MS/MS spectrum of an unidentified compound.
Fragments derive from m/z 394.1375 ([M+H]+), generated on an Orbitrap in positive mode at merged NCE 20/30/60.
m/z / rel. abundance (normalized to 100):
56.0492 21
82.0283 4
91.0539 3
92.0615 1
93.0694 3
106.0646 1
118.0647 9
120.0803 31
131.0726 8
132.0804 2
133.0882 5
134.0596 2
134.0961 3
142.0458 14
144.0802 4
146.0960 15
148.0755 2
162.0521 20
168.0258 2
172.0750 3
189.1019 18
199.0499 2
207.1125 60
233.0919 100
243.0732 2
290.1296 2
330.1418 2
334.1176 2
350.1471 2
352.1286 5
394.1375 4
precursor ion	C19H19F3N3O3+
fragments	233.0919 C12H13N2O3+, 207.1125 C11H15N2O2+, 120.0803 C8H10N+
formula	C19H18F3N3O3
rdbe	11
smiles	Cc1ccc(N2CC(CNC(=O)Nc3ccccc3C(F)(F)F)OC2=O)cc1
